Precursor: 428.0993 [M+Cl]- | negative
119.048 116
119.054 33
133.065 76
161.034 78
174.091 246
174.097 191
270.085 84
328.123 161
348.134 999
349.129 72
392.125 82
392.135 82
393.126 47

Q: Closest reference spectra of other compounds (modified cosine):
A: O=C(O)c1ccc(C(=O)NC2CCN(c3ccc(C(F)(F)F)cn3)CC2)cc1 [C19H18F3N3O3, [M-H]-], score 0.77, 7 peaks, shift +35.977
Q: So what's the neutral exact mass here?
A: 393.1300
Q: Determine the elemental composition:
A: C19H18F3N3O3
Q: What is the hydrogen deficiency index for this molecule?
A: 11
Q: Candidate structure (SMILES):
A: O=C(O)c1cccc(C(=O)NC2CCN(c3ccc(C(F)(F)F)cn3)CC2)c1
Q: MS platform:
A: Bruker timsTOF Pro 2
Q: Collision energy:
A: 40 eV
Q: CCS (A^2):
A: 199.1
